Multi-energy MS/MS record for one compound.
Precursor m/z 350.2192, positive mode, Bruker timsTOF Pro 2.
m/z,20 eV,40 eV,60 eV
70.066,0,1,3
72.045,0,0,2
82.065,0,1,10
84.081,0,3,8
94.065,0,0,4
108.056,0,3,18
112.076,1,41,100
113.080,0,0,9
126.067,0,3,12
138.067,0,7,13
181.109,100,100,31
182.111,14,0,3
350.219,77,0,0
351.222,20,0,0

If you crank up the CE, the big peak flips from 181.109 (C8H13N4O+) to 112.076 (C6H10NO+).
adduct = [M+H]+
fragments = 181.109 C8H13N4O+; 138.067 C6H8N3O+; 126.067 C5H8N3O+; 112.076 C6H10NO+; 108.056 C5H6N3+; 82.065 C5H8N+
formula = C17H27N5O3
smiles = O=C(CN1CCOC(Cn2cncn2)C1)N1CCOC2CCCCC21
